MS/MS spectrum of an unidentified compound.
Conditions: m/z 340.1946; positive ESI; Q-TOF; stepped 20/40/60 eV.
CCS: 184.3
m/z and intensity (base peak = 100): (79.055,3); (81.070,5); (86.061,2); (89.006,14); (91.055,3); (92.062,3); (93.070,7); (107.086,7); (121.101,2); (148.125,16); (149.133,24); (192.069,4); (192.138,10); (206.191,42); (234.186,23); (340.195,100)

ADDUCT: [M+H]+
FORMULA: C18H29NO3S
SMILES: CC(C)(C(=O)NCC1C2CC3CC(C2)CC1C3)S(=O)(=O)C1CC1
